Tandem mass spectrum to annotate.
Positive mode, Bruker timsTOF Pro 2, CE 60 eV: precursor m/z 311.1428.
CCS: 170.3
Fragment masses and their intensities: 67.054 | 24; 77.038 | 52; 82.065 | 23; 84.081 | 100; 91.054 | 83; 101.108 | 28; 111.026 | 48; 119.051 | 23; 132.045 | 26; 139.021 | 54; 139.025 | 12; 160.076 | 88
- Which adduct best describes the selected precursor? [M+H]+
- Exact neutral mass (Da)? 310.1351
- Which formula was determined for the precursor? C15H23N2O3S+
- Annotate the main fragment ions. 139.021 C7H7OS+, 111.026 C6H7S+, 91.054 C7H7+, 84.081 C5H10N+, 77.038 C6H5+
- Deduce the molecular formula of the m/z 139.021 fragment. C7H7OS+
- From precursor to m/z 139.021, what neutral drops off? C8H16N2O2
- Key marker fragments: 77.038 = phenyl
- Formula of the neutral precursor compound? C15H22N2O3S
- Note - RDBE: 6
- Present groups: amide, sulfone, primary amine, benzene ring, pyrrolidine
- Molecular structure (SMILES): Cc1ccc(S(=O)(=O)CCC(=O)N2CCC(CN)C2)cc1
- Give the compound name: 1-[3-(aminomethyl)pyrrolidin-1-yl]-3-(4-methylbenzenesulfonyl)propan-1-one
